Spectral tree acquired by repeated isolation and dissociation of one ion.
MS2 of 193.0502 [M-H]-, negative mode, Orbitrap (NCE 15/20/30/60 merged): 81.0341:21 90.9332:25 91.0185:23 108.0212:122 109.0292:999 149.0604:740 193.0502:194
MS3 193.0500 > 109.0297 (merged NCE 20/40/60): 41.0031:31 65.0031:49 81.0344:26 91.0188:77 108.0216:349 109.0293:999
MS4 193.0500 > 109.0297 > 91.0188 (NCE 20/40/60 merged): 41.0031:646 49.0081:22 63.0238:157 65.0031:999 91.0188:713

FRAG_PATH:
C10H9O4- -(C4H4O2)-> C6H5O2- -(H2O)-> C6H3O-
What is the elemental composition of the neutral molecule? C10H10O4. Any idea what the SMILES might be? CC1(C(=O)O)COc2ccccc2O1.
